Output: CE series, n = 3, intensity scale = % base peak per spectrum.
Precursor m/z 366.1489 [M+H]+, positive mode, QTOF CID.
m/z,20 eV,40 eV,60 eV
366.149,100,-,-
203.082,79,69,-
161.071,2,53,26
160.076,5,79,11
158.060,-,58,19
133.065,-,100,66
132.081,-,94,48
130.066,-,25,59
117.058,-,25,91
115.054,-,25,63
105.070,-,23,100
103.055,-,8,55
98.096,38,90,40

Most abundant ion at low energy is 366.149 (C17H24N3O4S+); at high energy it is 105.070 (C8H9+).
fragments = 203.082 C11H11N2O2+, 161.071 C9H9N2O+, 160.076 C10H10NO+, 158.060 C10H8NO+, 133.065 C9H9O+, 132.081 C9H10N+, 130.066 C9H8N+, 117.058 C8H7N+
formula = C17H23N3O4S
smiles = CC1CCCN(S(=O)(=O)Nc2ccc(C3CC(=O)NC(=O)C3)cc2)C1
